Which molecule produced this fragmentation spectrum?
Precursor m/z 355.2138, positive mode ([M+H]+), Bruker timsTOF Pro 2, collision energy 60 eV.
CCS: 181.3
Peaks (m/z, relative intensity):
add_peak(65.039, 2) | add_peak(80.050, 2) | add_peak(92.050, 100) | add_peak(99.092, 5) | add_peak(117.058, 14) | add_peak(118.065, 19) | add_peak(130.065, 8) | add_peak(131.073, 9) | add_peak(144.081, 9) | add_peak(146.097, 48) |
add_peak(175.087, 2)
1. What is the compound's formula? C20H26N4O2
2. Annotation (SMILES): Cc1cc(CN2CCN(C(=O)C3(c4cccnc4)CCCC3)CC2)no1
